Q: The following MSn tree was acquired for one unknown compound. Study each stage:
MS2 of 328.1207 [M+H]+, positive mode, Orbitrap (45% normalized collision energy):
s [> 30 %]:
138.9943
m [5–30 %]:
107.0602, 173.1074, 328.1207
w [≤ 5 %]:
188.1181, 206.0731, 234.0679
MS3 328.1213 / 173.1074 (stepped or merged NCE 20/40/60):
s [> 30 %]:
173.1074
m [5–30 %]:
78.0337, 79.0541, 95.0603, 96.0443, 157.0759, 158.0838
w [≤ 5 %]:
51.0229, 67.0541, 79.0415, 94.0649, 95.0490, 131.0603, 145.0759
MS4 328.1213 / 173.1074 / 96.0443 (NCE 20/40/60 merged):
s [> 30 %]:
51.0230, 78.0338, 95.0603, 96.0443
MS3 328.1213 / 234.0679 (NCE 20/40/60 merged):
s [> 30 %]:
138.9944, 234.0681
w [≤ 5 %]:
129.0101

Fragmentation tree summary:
C18H19ClN3O+, minus C7H6ClNO gives C11H13N2+
C18H19ClN3O+, minus C5H6N2 gives C13H13ClNO+
Formula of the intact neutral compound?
C18H18ClN3O
Compound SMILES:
O=C(c1cccc(Cl)c1)N1CCC2CN(c3ccccn3)CC21
Title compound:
2-[1-(3-chlorobenzoyl)-octahydropyrrolo[3,4-b]pyrrol-5-yl]pyridine
